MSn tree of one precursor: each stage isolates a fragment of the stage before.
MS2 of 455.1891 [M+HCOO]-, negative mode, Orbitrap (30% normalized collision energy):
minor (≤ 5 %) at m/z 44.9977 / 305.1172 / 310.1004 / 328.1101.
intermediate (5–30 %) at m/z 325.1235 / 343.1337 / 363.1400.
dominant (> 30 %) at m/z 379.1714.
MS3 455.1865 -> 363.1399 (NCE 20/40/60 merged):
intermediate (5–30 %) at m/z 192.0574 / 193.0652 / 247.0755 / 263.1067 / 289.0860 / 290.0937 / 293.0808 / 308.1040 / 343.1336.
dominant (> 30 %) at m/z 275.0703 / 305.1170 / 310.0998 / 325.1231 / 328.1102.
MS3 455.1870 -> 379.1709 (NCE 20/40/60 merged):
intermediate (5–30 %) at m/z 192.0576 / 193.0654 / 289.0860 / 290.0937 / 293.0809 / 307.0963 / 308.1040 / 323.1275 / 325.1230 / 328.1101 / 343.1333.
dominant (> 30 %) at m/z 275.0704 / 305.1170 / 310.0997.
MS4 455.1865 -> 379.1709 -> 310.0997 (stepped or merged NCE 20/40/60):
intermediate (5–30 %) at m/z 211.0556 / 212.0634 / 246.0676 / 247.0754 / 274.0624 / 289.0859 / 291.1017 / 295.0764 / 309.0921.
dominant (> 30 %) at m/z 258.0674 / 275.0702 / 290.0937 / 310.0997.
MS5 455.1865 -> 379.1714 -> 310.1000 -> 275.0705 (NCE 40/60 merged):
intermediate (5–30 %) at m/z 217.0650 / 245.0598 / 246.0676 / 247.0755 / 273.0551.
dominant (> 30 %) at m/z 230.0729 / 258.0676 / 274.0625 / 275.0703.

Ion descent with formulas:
C23H29F2O7- -(C2H4O3)-> C21H25F2O4- -(C2H10FO)-> C19H15FO3- -(CH4F)-> C18H11O3-
FORMULA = C22H28F2O5
SMILES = CC1CC2C3CC(F)C4=CC(=O)C=CC4(C)C3(F)C(O)CC2(C)C1(O)C(=O)CO
